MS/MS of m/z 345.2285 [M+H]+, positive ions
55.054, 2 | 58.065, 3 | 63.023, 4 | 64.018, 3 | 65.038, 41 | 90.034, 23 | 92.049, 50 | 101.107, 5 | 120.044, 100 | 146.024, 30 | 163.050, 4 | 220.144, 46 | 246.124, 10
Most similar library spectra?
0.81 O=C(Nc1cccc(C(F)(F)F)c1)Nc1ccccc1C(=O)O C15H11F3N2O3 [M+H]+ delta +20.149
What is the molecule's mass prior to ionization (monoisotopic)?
344.2212
Which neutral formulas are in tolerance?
C19H28N4O2 (0.0 ppm), C10H30FN8O2P (-0.3 ppm), C18H32O6 (+3.9 ppm), C17H33N2O3P (-4.8 ppm); 14 CHNOPSFCl formulas within 5 ppm
Formula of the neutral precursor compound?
C19H28N4O2
Best-matching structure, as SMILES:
CN1CCN(C(=O)c2ccccc2NC(=O)NC2CCCCC2)CC1
MS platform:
Orbitrap ID-X, MSn scans merged into one pseudo-MS2
Energy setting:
stepped or merged NCE 15/20/30/40/60
